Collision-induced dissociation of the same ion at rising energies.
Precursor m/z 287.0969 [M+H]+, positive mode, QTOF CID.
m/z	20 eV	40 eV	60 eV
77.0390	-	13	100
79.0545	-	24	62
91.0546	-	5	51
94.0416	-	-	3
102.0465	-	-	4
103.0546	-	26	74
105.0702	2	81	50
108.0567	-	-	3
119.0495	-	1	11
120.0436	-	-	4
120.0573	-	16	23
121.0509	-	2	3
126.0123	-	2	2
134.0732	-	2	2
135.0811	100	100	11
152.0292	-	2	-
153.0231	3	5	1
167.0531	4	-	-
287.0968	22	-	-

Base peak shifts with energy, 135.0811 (C9H11O+) first, then 77.0390 (C6H5+) at the top of the ramp.
Which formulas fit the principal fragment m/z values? 135.0811 C9H11O+; 119.0495 C8H7O+; 105.0702 C8H9+; 103.0546 C8H7+; 91.0546 C7H7+; 79.0545 C6H7+; 77.0390 C6H5+
What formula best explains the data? C14H14N4OS
Write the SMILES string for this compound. COc1ccc(CCSc2nc3ncccn3n2)cc1
